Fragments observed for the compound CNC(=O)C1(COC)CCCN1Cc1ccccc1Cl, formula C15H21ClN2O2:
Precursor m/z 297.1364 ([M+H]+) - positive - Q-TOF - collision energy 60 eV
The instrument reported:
# intense [>30%]
125.0158 [C7H6Cl+]
# moderate [5-30%]
89.0390 [C7H5+] 99.0001
CCS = 164.9
